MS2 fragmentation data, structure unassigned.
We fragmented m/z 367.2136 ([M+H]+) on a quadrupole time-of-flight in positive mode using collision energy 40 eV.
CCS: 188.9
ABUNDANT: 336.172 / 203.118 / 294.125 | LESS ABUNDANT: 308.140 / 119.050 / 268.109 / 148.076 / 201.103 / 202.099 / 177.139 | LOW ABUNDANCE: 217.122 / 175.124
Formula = C21H26N4O2
Smiles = CNC(=O)c1cccc(CNC(=O)c2ccc(N3CCC(C)CC3)nc2)c1
